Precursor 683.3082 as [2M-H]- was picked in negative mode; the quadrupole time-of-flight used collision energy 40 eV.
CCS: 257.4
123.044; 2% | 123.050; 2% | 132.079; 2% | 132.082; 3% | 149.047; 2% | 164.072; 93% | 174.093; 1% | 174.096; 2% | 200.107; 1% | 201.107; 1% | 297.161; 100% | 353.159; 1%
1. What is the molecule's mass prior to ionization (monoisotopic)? 342.1580
2. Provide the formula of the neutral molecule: C19H22N2O4
3. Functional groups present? carboxylic acid; amide; benzene ring
4. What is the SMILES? c1(C)onc(C)c1C(C)CC(=O)N1CCC(C(=O)O)c2ccccc21
